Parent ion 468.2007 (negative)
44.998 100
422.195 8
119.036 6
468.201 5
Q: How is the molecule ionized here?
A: [M+HCOO]-
Q: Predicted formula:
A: C21H25N7O3
Q: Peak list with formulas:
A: 422.195 C21H24N7O3-
Q: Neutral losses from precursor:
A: CH2O2 (formic acid from the adduct) to 422.195
Q: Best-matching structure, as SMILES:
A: COc1ccc(CNC(=O)N2CC3CN(c4ccc5nncn5n4)CC3C2)cc1OC
Q: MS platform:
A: Orbitrap ID-X
Q: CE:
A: merged NCE 15/20/60
